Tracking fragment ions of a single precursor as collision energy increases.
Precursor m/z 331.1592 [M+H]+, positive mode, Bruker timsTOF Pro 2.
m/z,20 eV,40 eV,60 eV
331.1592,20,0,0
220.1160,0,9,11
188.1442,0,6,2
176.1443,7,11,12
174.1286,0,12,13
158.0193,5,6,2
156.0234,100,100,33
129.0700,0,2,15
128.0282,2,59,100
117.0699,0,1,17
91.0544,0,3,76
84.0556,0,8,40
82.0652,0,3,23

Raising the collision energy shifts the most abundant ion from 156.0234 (C5H6N3OS+) to 128.0282 (C4H6N3S+).
Question: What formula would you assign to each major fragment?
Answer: 220.1160 C13H18NS+, 176.1443 C12H18N+, 174.1286 C12H16N+, 156.0234 C5H6N3OS+, 129.0700 C10H9+, 128.0282 C4H6N3S+, 117.0699 C9H9+, 91.0544 C7H7+
Question: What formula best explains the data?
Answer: C17H22N4OS
Question: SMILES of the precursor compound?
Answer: Cn1cnnc1SCC(=O)N1CCC(Cc2ccccc2)CC1
